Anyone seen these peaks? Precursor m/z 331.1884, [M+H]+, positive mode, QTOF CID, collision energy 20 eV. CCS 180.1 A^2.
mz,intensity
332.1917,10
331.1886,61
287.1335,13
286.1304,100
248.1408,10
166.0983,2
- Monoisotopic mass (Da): 330.1804
- Write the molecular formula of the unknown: C16H22N6O2
- Ion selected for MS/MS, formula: C16H23N6O2+
- Any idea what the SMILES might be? Cc1n[nH]c(C2CCC(CNc3ccc(C(=O)N(C)C)cn3)O2)n1
